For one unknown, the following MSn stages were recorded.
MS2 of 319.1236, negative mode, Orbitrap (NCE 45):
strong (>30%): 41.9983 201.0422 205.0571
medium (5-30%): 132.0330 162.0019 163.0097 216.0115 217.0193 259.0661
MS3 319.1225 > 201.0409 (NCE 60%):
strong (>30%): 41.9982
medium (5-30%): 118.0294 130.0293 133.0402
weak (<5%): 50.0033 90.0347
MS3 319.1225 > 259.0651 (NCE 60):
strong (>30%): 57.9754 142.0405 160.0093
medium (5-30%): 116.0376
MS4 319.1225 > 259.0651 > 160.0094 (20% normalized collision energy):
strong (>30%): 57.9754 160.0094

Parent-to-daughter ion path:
C15H19N4O2S- -(C6H14S)-> C9H5N4O2-
C15H19N4O2S- -(C3H8O)-> C12H11N4OS-
1. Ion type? [M-H]-
2. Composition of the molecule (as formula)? C15H20N4O2S
3. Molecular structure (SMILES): CCCSc1n[nH]c(=O)nc1Nc1ccccc1OC(C)C
